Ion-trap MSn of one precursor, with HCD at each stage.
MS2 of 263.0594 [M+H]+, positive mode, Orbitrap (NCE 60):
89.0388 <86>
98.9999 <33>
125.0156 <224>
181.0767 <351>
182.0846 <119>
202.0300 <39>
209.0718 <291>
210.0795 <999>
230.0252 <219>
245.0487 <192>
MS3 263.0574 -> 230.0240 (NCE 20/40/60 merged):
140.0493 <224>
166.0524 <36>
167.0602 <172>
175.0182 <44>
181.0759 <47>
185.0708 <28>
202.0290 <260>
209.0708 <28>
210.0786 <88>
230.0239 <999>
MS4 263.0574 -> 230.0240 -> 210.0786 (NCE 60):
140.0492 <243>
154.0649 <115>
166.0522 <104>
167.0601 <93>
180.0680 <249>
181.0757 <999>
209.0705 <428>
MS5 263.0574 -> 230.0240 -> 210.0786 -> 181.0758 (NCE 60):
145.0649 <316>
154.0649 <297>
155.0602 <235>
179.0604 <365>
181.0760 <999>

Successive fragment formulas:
C13H12ClN2O2+ -(CH5O)-> C12H7ClN2O+
1. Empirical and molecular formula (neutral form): C13H11ClN2O2
2. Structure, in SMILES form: Cc1c(Cl)cccc1Nc1ncccc1C(=O)O
3. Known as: Clonixin
